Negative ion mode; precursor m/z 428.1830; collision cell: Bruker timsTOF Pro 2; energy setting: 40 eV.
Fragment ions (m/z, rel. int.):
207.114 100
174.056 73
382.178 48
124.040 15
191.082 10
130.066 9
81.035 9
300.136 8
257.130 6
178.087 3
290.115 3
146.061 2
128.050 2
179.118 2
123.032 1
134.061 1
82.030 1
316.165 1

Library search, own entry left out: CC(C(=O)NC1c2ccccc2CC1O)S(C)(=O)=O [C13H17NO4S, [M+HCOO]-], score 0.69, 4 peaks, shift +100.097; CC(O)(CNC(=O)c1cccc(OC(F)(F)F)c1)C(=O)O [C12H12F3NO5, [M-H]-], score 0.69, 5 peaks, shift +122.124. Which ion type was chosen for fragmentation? [M+HCOO]-. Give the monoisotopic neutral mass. 383.1845. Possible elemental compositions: C21H25N3O4 (+0.8 ppm), C15H31Cl2N5O2 (-1.8 ppm), C18H26FN3O5 (-2.2 ppm), C24H24F3N (-3.4 ppm), C14H22FN9O3 (+4.8 ppm); 68 CHNOPSFCl formulas within 10 ppm. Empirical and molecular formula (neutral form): C21H25N3O4. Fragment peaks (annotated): 382.178 C21H24N3O4-, 300.136 C16H18N3O3-, 207.114 C11H15N2O2-, 191.082 C10H11N2O2-, 174.056 C10H8NO2-, 130.066 C9H8N-, 124.040 C6H6NO2-, 81.035 C5H5O-. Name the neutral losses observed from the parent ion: CH2O2 (formic acid from the adduct) to 382.178. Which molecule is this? 2-methyl-N-(1-{2-[(2-methylphenyl)formamido]acetyl}piperidin-4-yl)furan-3-carboxamide. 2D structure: Cc1ccccc1C(=O)NCC(=O)N1CCC(NC(=O)c2ccoc2C)CC1.
